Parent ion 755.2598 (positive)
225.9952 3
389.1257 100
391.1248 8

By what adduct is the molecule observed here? [2M+Na]+. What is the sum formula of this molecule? C16H22N4O4S. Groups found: sulfone, urea, benzene ring. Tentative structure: Cc1cc(C)c(CCNC(=O)Nc2nc(CS(C)(=O)=O)no2)c(C)c1. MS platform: Bruker timsTOF Pro 2. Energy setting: 20/40/60 eV combined.
